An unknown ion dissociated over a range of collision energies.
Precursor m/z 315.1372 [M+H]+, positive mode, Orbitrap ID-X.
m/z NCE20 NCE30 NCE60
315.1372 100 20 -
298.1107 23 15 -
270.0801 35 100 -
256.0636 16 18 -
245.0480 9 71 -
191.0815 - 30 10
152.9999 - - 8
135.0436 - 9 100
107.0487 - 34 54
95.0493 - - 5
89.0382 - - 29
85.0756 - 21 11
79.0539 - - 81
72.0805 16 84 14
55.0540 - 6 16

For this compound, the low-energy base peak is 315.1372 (C14H23N2O4S+) and the high-energy base peak is 135.0436 (C8H7O2+).
- Can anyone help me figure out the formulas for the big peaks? 298.1107 C14H20NO4S+; 270.0801 C12H16NO4S+; 256.0636 C11H14NO4S+; 135.0436 C8H7O2+; 107.0487 C7H7O+; 89.0382 C7H5+; 85.0756 C4H9N2+; 79.0539 C6H7+
- MolecularFormula: C14H22N2O4S
- Annotated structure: CCOC(=O)Cc1cccc(S(=O)(=O)NC(C)CCN)c1
